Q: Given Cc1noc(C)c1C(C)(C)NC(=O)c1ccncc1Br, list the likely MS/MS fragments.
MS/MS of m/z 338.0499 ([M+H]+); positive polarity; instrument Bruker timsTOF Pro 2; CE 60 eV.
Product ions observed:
157.9606 (999), 155.9449 (912), 79.0420 (590), 96.0818 (510), 183.9404 (383), 200.9668 (335), 128.9341 (330), 80.0499 (217), 78.0342 (173), 172.9723 (137), 95.0754 (113), 79.0556 (103), 77.0388 (102), 94.0659 (92), 81.0579 (82), 94.0548 (68), 173.9558 (39), 94.0749 (28)
